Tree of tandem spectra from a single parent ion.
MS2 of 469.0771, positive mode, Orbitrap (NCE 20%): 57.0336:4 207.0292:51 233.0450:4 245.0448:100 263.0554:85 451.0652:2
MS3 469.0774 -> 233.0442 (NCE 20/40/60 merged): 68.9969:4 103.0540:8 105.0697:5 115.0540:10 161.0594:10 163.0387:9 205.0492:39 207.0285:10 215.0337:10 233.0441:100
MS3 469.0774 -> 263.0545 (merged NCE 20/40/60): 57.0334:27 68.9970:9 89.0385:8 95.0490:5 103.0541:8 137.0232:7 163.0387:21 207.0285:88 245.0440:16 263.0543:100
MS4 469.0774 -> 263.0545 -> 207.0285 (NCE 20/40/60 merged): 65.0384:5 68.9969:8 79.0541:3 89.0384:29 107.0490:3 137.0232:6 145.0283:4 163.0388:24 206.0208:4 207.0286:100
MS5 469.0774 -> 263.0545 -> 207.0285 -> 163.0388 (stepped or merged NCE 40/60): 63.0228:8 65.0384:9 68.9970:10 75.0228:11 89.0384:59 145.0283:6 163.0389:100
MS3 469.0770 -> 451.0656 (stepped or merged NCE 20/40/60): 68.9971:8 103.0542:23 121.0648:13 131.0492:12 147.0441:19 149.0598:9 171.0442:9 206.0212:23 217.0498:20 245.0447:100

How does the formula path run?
C23H17O11+ -(C11H8O6)-> C12H9O5+
C23H17O11+ -(C10H6O5)-> C13H11O6+ -(C3H4O)-> C10H7O5+ -(CO2)-> C9H7O3+
C23H17O11+ -(H2O)-> C23H15O10+
Q: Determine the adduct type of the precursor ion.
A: [M+H]+
Q: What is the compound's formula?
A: C23H16O11
Q: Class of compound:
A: Organoheterocyclic compounds > Benzopyrans > 1-benzopyrans
Q: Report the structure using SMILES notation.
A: O=C(O)c1cc(=O)c2c(OCC(O)COc3cccc4oc(C(=O)O)cc(=O)c34)cccc2o1
Q: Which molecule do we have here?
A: cromolyn
